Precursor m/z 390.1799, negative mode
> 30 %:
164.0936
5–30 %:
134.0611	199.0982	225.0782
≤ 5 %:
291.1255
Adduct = [M-H]-
Candidate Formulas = C19H21N9O (+0.7 ppm), C10H30ClN9O3S (-2.3 ppm), C13H31FN3O7P (-3.0 ppm); 40 CHNOPSFCl formulas within 5 ppm
Formula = C19H21N9O
Groups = amide, benzene ring
Smiles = CC1=C(C(=O)Nc2cccc(-c3n[nH]c(C4CC4)n3)c2)C(C)n2nnnc2N1C
Instrument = Orbitrap ID-X
Collision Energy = NCE 30%
